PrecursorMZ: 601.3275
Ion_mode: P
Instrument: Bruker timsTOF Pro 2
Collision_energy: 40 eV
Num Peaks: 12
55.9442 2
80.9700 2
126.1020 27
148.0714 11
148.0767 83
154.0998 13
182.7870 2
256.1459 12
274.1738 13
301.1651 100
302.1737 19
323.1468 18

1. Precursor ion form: [2M+H]+
2. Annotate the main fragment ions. 301.1651 C16H21N4O2+, 256.1459 C15H18N3O+, 148.0767 C9H10NO+, 126.1020 C6H12N3+
3. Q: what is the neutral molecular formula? C16H20N4O2
4. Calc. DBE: 9
5. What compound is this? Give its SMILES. CCc1cc(NC(=O)C2NCCOc3ccccc32)nn1C
